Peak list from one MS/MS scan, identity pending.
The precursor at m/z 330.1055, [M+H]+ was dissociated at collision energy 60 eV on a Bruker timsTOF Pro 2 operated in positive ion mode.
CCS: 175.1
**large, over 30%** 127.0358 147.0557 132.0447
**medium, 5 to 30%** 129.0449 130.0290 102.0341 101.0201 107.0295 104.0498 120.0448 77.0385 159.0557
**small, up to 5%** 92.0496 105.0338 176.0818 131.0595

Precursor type [M+H]+; M(neutral) = 330.1055 - 1.0073 = 329.0982 Da.
62 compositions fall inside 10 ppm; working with C17H13F2N3O2 (+1.9 ppm; RDBE 12).
Assigned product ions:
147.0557 C8H7N2O+, loss of C9H7F2NO
132.0447 C8H6NO+, loss of C9H8F2N2O
130.0290 C8H4NO+, loss of C9H10F2N2O
129.0449 C8H5N2+, loss of C9H9F2NO2
127.0358 C7H5F2+, loss of C10H9N3O2
107.0295 C7H4F+, loss of C10H10FN3O2
77.0385 C6H5+, loss of C11H9F2N3O2; phenyl
Explained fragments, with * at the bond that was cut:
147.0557 *c1nc2ccccc2c(=O)[nH]1
127.0358 *Cc1ccc(F)c(F)c1
The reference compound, O=C(Cc1ccc(F)c(F)c1)NCc1nc2ccccc2c(=O)[nH]1, has the formula C17H13F2N3O2.
